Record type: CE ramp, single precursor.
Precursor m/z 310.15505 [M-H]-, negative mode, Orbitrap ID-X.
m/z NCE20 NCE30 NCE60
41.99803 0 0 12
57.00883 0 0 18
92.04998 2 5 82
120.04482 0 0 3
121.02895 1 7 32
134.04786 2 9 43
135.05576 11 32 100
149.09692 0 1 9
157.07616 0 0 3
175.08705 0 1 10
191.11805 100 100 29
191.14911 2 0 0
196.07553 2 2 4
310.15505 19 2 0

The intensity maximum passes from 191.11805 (C11H15N2O-) at low energy to 135.05576 (C7H7N2O-) at high energy.
Which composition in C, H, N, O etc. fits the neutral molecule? C18H21N3O2
SMILES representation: CC(C)(C)N(NC(=O)Nc1ccccc1)C(=O)c1ccccc1
Exam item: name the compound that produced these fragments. 2-benzoyl-2-tert-butyl-N-phenylhydrazinecarboxamide
